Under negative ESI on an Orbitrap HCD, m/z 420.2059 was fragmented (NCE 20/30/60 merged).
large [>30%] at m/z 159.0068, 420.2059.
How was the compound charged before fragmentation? [M+Cl]-
Exact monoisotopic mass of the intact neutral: 385.2365
Which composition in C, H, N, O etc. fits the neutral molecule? C22H31N3O3
Tentative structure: CC(NC(=O)NC(CO)CC(O)C(C)(C)C)c1ccc(-c2ccncc2)cc1
